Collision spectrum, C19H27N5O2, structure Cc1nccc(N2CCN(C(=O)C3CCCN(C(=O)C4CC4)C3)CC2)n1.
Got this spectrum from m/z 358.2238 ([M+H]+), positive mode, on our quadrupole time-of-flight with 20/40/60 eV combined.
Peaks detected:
# Peak m/z,abundance,Ion
358.225,999,C19H28N5O2+
84.081,324,C5H10N+
112.076,209,C6H10NO+
179.130,201,C9H15N4+
290.198,136,C15H24N5O+
152.108,93,C9H14NO+
136.087,91,C7H10N3+
180.103,41,C10H14NO2+
69.034,38,C4H5O+
162.103,29,C9H12N3+
